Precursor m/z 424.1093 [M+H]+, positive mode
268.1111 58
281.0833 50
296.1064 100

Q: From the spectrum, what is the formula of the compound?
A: C19H22ClN3O4S
Q: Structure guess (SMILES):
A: O=S1(=O)N(C)c2cc(C)c(NC(=O)C(C)(C)Oc3ccc(Cl)cc3)cc2N1C
Q: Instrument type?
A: Orbitrap ID-X
Q: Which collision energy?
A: NCE 30%
